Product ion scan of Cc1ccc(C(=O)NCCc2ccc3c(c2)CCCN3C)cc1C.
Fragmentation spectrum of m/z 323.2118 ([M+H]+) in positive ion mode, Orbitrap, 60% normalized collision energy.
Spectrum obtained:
105.0695; 34% "C8H9+" / 123.0801; 14% / 133.0645; 89% "C9H9O+" / 133.0757; 15% / 146.0961; 100% "C10H12N+" / 159.1039; 36% "C11H13N+" / 174.1272; 73% "C12H16N+"
